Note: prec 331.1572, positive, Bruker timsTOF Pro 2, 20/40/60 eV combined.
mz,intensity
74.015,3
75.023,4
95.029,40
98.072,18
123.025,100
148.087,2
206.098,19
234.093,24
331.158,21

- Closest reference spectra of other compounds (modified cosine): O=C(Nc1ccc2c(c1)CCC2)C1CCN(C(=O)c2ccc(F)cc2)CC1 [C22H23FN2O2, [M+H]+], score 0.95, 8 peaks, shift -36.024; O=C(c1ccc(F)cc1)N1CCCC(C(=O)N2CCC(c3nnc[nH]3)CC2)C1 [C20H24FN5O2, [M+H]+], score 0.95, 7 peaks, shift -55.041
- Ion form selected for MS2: [M+H]+
- Neutral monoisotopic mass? 330.1492
- What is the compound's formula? C17H19FN4O2
- Which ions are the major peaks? 234.093 C13H13FNO2+; 123.025 C7H4FO+; 95.029 C6H4F+
- SMILES: Cn1ccc(NC(=O)C2CCN(C(=O)c3ccc(F)cc3)CC2)n1
